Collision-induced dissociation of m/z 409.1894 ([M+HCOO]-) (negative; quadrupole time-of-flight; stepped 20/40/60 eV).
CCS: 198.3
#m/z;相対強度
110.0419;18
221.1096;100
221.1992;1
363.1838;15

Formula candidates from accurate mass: C18H25FN4O3 (+0.4 ppm), C15H26F2N4O4 (-2.8 ppm), C17H30ClFN2O3 (-4.7 ppm), C18H34ClO3P (-6.1 ppm), C18H30F2O3S (+7.8 ppm); 46 CHNOPSFCl formulas within 10 ppm. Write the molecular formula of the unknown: C18H25FN4O3. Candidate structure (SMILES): C1CC(C(=O)Nc2ccc(F)cc2)CCN1C(=O)NCC(=O)N(C)CC.
